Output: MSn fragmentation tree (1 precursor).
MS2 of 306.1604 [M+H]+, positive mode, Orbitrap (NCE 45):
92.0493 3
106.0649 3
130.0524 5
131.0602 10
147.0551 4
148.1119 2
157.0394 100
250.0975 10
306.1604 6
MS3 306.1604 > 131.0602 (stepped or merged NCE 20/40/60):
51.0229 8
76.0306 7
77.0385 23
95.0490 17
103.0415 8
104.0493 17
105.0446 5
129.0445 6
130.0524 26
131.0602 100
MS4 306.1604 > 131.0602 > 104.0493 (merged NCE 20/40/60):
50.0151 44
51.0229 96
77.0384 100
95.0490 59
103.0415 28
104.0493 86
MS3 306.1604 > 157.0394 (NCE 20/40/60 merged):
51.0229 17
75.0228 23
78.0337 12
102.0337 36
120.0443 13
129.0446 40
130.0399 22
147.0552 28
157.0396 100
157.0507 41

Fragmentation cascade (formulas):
C19H20N3O+ -(C11H13NO)-> C8H7N2+ -(CHN)-> C7H6N+
C19H20N3O+ -(C10H15N)-> C9H5N2O+
{"formula": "C19H19N3O", "smiles": "CCCCc1ccc(NC(=O)c2ccc3nccnc3c2)cc1"}
